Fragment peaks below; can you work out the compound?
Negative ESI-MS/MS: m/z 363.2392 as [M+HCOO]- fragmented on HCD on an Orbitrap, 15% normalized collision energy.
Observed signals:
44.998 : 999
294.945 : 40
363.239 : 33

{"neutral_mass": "318.2420", "precursor_ion": "C19H31N4O3-", "formula": "C18H30N4O", "groups": "tertiary amine; urea; pyridine; piperidine", "smiles": "CC1CC(C)CN(C(C)(C)CNC(=O)NCc2cccnc2)C1"}
